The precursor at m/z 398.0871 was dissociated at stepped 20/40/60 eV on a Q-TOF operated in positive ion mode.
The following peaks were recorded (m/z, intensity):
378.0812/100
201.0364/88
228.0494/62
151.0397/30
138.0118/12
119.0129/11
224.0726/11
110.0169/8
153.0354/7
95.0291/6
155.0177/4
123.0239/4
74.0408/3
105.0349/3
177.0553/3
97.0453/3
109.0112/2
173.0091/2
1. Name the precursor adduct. [M+H]+
2. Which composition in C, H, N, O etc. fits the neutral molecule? C18H17F2NO5S
3. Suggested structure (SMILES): COc1cccc(C(=O)N2CCS(=O)(=O)c3ccccc3C2)c1OC(F)F
